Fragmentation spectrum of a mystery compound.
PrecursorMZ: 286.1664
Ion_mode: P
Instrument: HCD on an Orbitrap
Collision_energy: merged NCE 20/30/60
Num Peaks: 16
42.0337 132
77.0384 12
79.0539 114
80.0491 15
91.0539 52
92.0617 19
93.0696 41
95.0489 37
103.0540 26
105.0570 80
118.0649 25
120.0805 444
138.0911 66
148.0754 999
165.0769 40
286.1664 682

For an [M+H]+ ion, the uncharged species has mass 286.1664 - 1.0073 = 285.1591 Da.
Neutral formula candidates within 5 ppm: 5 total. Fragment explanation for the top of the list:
C7H21ClFN9 -0.4 ppm, 36%
C15H19N5O +0.6 ppm, 100%
C15H27NS2 +2.2 ppm, 43%
C12H20FN5O2 -3.4 ppm, 100%
Coverage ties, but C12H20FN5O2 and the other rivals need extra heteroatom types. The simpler C15H19N5O is right (+0.6 ppm; RDBE 9).
So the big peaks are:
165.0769 C7H9N4O+, loss of C8H11N
148.0754 C9H10NO+, loss of C6H10N4
120.0805 C8H10N+, loss of C7H10N4O
105.0570 C7H7N+, loss of C8H13N4O
91.0539 C7H7+, loss of C8H13N5O
79.0539 C6H7+, loss of C9H13N5O
42.0337 C2H4N+, loss of C13H16N4O
Fragment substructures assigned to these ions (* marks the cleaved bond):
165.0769 *C(=O)Nc1nnc(C)n1C1CC1
148.0754 *C(=O)c1cccc(N(C)C)c1
120.0805 *c1cccc(N(C)C)c1
79.0539 *c1cccc(*)c1
Spectrum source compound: Cc1nnc(NC(=O)c2cccc(N(C)C)c2)n1C1CC1, C15H19N5O.
